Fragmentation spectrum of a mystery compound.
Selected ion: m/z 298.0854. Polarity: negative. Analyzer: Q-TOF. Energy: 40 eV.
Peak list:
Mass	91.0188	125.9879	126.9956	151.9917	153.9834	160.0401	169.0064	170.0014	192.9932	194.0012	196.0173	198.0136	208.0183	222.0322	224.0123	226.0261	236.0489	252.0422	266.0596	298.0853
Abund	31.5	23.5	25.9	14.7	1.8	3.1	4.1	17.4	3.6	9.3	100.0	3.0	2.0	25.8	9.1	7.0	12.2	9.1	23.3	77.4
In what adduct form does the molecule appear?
[M-H]-
Neutral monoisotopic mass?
299.0924
Give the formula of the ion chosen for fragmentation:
C14H17ClNO4-
What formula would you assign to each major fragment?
222.0322 C11H9ClNO2-; 196.0173 C9H7ClNO2-; 126.9956 C6H4ClO-; 125.9879 C6H3ClO-; 91.0188 C6H3O-
Calculated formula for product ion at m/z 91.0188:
C6H3O-
Precursor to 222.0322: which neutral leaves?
C3H8O2
Predicted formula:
C14H18ClNO4
Degree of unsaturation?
6
Substructure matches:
amide, phenol, methoxy, benzene ring, aryl chloride
Output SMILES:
COCC(NC(=O)c1ccc(Cl)c(O)c1)C1CCCO1
